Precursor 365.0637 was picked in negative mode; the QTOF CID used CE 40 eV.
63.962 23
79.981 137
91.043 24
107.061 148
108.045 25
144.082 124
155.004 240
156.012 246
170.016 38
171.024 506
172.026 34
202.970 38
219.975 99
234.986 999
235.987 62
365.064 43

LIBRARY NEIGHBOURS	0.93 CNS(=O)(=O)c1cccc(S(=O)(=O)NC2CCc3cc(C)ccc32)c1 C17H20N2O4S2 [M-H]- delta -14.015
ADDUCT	[M-H]-
NEUTRAL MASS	366.0708
FORMULA	C16H18N2O4S2
SMILES	c1ccc(S(=O)(=O)NC2CCc3cc(C)ccc32)cc1S(N)(=O)=O
NAME	N1-(5-methyl-2,3-dihydro-1H-inden-1-yl)benzene-1,3-disulfonamide
